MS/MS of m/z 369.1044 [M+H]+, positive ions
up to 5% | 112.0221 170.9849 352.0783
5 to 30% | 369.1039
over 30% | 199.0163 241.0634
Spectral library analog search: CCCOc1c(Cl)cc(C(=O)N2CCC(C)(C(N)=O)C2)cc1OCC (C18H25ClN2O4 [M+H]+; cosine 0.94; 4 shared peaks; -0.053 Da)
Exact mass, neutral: 368.0961
Molecular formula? C17H21ClN2O3S
Annotated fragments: 199.0163 C9H8ClO3+
Top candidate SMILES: CCCOc1c(Cl)cc(C(=O)NCc2nc(C)cs2)cc1OCC
So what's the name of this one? 3-chloro-5-ethoxy-N-[(4-methyl-1,3-thiazol-2-yl)methyl]-4-propoxybenzamide
Instrument: Bruker timsTOF Pro 2
Collision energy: 20 eV
CCS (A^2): 194.7
